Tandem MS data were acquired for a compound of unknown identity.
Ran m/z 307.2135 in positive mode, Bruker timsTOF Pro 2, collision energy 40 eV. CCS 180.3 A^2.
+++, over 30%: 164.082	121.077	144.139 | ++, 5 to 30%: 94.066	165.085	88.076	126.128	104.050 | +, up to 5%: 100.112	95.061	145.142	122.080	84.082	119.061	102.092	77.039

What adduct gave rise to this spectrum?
[M+H]+
Monoisotopic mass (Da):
306.2056
What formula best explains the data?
C16H26N4O2
How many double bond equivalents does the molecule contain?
6
Propose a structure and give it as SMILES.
CC(C)C1CN(C(=O)NC2CCc3[nH]cnc3C2)CCCO1
What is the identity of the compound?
2-(propan-2-yl)-N-(4,5,6,7-tetrahydro-1H-1,3-benzodiazol-5-yl)-1,4-oxazepane-4-carboxamide
